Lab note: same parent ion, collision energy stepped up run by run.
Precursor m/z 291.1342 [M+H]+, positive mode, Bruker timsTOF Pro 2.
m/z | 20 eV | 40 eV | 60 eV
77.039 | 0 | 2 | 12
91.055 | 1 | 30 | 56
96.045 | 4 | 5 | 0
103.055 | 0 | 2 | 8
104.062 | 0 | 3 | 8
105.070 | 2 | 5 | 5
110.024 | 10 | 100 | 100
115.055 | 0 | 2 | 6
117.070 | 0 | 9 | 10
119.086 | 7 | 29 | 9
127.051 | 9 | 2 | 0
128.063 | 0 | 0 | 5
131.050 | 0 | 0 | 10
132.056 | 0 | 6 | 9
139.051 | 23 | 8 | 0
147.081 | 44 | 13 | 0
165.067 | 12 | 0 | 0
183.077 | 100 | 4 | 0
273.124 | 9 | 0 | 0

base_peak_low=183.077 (C8H11N2O3+); base_peak_high=110.024 (C5H4NO2+)
1. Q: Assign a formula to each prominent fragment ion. 183.077 C8H11N2O3+; 165.067 C8H9N2O2+; 147.081 C10H11O+; 139.051 C6H7N2O2+; 119.086 C9H11+; 117.070 C9H9+; 110.024 C5H4NO2+; 91.055 C7H7+
2. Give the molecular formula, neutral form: C15H18N2O4
3. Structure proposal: Cc1cccc(OCC(O)CNC(=O)c2cc(C)on2)c1
